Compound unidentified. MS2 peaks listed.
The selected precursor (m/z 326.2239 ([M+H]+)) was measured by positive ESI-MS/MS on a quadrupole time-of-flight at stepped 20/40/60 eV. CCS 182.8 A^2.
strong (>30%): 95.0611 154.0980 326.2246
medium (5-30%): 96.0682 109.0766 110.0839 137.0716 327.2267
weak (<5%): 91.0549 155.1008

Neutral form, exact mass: 325.2154. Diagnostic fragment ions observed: 91.0549 = benzyl/tropylium. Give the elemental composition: C20H27N3O. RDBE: 9. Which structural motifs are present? amide, benzene ring, imidazole. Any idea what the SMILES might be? Cn1cncc1CCC(=O)NC1(Cc2ccccc2)CCCCC1.
